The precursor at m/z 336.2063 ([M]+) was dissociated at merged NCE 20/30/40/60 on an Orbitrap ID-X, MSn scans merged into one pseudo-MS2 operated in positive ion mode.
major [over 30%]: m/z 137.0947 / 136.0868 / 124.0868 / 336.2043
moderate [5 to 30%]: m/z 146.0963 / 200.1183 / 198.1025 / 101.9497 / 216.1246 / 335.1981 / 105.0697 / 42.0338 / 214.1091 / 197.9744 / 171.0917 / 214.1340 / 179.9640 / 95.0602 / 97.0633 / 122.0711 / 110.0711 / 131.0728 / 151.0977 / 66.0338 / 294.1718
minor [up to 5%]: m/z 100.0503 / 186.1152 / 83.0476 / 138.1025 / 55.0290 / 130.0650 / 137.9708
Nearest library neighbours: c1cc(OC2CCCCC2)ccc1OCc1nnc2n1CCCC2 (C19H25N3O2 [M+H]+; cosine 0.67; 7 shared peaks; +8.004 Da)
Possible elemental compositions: C16H33O5P (+0.9 ppm), C19H24N6 (+1.8 ppm), C18H28F4O (-2.3 ppm), C18H29ClN4 (-3.6 ppm), C15H32N2O4S (-4.3 ppm); 13 CHNOPSFCl formulas within 5 ppm
Determine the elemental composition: C19H24N6
Elemental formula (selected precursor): C19H24N6+
SMILES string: Cc1ccc(C)c(-n2ncc(NCc3nnc4n3CCCC4)c2C)c1
